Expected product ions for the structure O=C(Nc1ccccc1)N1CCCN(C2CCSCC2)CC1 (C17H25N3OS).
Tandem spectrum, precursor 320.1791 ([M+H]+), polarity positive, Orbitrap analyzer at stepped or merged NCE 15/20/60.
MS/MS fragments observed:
peak_mz & Rel. Int. & ion \\
201.1420 & 100 & C10H21N2S+ \\
101.0418 & 24 & C5H9S+ \\
320.1794 & 13 & C17H26N3OS+ \\
101.1071 & 11 & C5H13N2+ \\
58.0650 & 10 & C3H8N+ \\
58.9949 & 8 & C2H3S+ \\
67.0540 & 8 & C5H7+ \\
